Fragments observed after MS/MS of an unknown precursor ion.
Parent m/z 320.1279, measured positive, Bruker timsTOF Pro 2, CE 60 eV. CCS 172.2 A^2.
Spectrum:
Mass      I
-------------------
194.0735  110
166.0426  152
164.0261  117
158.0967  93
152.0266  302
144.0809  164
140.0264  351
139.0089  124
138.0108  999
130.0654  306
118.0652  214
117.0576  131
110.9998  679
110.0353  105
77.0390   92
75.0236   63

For [M+H]+ the neutral molecule weighs 320.1279 - 1.0073 = 319.1206.
Of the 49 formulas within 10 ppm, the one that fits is C15H18ClN5O (+2.0 ppm, RDBE 9).
Product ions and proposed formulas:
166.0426 C9H9ClN+, loss of C6H10N4O
152.0266 C8H7ClN+, loss of C7H12N4O
144.0809 C10H10N+, loss of C5H9ClN4O
140.0264 C7H7ClN+, loss of C8H12N4O
138.0108 C7H5ClN+, loss of C8H14N4O
130.0654 C9H8N+, loss of C6H11ClN4O
118.0652 C8H8N+, loss of C7H11ClN4O
117.0576 C8H7N+, loss of C7H12ClN4O
110.9998 C6H4Cl+, loss of C9H15N5O
Each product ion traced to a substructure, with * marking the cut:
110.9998 *c1ccccc1Cl
Identified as Cc1n[nH]nc1C(=O)NC1CCCN(c2ccccc2Cl)C1 (molecular formula C15H18ClN5O).
